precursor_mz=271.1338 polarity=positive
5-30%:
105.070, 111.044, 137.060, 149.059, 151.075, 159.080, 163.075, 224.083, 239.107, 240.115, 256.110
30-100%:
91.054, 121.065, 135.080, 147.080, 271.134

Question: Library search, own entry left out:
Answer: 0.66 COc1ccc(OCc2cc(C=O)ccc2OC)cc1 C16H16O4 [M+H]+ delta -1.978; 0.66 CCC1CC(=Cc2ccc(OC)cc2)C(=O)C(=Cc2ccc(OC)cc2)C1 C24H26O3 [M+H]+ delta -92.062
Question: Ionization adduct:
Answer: [M+H]+
Question: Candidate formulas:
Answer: C11H24Cl2N2O (-0.2 ppm), C10H24ClN2O2P (+0.5 ppm), C14H19FO4 (-0.8 ppm), C9H20ClFN4O2 (+2.4 ppm), C17H18O3 (+3.4 ppm); 11 CHNOPSFCl formulas within 5 ppm
Question: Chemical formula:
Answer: C17H18O3
Question: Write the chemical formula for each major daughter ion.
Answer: 256.110 C16H16O3+; 240.115 C16H16O2+; 239.107 C16H15O2+; 224.083 C15H12O2+; 147.080 C10H11O+; 135.080 C9H11O+; 121.065 C8H9O+; 91.054 C7H7+
Question: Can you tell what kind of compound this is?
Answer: Phenylpropanoids and polyketides / Stilbenes
Question: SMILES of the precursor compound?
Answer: COc1ccc(C=Cc2cc(OC)cc(OC)c2)cc1
Question: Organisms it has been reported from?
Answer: Virola elongata, Streptomyces avermitilis
Question: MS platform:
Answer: Orbitrap ID-X
Question: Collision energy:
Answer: NCE 30
